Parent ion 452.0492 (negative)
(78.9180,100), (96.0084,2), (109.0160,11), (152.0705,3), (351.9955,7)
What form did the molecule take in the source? [M-H]-
Theoretical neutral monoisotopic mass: 453.0576
Molecular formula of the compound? C23H20BrNO4
The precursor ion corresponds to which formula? C23H19BrNO4-
Which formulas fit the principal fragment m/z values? 351.9955 C18H11BrNO2-, 152.0705 C8H10NO2-, 109.0160 C5H3NO2-, 78.9180 Br-
Assigned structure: CC(C)C(C(=O)O)N1C(=O)C2C3c4ccccc4C(Br)(c4ccccc43)C2C1=O
MS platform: Orbitrap ID-X
CE: 30% (normalized)
